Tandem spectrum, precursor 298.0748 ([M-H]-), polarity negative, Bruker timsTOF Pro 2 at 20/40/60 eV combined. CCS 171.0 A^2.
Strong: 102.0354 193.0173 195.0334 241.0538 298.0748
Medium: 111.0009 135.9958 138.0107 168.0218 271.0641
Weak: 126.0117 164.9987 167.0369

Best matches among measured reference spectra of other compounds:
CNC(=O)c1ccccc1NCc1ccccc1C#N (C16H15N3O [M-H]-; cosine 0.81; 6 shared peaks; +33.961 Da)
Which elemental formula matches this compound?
C16H14ClN3O
Precursor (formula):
C16H13ClN3O-
Q: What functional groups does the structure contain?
amide, aniline nitrogen, nitrile, benzene ring, aryl chloride
What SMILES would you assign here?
CNC(=O)c1cc(Cl)ccc1NCc1ccccc1C#N
